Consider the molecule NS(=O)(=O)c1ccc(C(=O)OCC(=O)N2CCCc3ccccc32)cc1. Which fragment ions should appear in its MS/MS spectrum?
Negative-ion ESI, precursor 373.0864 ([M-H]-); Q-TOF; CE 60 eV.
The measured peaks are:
++ [5-30%]: 130.0660 / 132.0817 / 135.0328 | +++ [30-100%]: 91.0435
Ion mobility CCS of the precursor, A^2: 184.8
